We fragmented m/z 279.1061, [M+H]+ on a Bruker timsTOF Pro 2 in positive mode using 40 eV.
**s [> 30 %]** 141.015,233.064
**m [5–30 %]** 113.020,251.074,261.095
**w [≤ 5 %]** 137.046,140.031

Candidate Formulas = C13H12F2N4O (+3.3 ppm), C13H20F2S2 (+4.9 ppm), C14H21Cl2F (-5.8 ppm), C9H18ClF3N2O2 (-7.4 ppm); 27 CHNOPSFCl formulas within 10 ppm
Formula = C13H12F2N4O
Fragments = 261.095 C13H11F2N4+; 251.074 C11H9F2N4O+; 233.064 C11H7F2N4+; 141.015 C7H3F2O+; 113.020 C6H3F2+
Smiles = c1(C2CCC2)nc(NC(=O)c2cc(F)ccc2F)n[nH]1
